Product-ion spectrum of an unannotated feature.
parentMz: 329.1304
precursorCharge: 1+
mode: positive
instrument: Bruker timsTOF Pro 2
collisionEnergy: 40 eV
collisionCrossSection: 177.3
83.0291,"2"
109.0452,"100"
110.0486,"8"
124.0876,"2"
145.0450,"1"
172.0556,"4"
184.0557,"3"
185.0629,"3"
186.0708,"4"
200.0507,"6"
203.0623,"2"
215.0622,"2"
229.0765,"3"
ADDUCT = [M+H]+
FORMULA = C18H17FN2O3
NAME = 4-[(cyclopropylmethyl)[(4-fluorophenyl)methyl]carbamoyl]pyridine-2-carboxylic acid
SMILES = O=C(O)c1cc(C(=O)N(Cc2ccc(F)cc2)CC2CC2)ccn1
